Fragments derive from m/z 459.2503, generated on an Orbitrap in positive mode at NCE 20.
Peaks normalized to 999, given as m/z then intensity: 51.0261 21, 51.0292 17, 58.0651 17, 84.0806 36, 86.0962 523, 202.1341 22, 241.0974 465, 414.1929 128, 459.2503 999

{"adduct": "[M+H]+", "precursor_ion": "C26H31N6O2+", "fragments": "414.1929 C24H24N5O2+, 241.0974 C14H13N2O2+, 86.0962 C5H12N+", "formula": "C26H30N6O2", "rdbe": "15", "groups": "amide; lactam; tertiary amine; benzene ring; indole; imidazole", "smiles": "CC1CCNC(=O)c2cc3ccc(C(=O)Nc4nc5ccccc5n4CCCN(C)C)cc3n21"}
